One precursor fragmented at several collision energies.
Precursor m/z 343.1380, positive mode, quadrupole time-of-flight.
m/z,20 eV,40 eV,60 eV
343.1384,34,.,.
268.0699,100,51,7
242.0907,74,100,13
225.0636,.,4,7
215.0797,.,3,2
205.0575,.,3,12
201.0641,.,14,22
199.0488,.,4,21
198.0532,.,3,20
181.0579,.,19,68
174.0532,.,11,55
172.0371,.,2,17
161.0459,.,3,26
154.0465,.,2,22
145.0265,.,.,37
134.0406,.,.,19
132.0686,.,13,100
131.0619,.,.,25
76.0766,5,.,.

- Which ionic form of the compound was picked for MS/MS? [M+H]+
- Major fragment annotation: 268.0699 C12H9F3N3O+; 242.0907 C11H11F3N3+; 205.0575 C11H7F2N2+; 161.0459 C7H5N4O+; 145.0265 C7H4F3+
- What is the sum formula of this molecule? C15H17F3N4O2
- Any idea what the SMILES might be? Cc1cc(NC(=O)NC(C)CO)n(-c2cccc(C(F)(F)F)c2)n1
